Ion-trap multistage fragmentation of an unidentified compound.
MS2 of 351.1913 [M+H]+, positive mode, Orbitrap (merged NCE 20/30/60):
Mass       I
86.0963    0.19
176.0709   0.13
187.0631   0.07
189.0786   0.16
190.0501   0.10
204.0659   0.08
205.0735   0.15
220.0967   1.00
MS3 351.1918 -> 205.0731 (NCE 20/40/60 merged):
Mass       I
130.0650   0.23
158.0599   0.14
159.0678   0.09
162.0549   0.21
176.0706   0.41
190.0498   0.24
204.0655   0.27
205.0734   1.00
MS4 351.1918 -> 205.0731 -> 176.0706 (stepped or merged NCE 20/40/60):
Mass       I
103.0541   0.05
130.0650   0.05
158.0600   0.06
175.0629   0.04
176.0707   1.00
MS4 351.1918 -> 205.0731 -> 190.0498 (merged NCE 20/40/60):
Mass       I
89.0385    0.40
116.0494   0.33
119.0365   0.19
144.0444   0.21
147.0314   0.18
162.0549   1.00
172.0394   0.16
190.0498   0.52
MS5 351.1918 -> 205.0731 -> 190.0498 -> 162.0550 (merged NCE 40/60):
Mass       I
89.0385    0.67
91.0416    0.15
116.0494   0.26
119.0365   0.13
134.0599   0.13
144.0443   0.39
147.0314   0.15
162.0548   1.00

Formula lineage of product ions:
C18H27N2O5+ -(C7H16NO2)-> C11H11NO3+ -(CHO)-> C10H10NO2+
C18H27N2O5+ -(C7H16NO2)-> C11H11NO3+ -(CH3)-> C10H8NO3+ -(CO)-> C9H8NO2+
Top-ranked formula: C18H26N2O5
SMILES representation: COc1cc2c(cc1OC)CN(C(=O)NC(CC(C)C)C(=O)O)CC2
Identified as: N-[(6,7-dimethoxy-3,4-dihydroisoquinolin-2(1H)-yl)carbonyl]-L-leucine
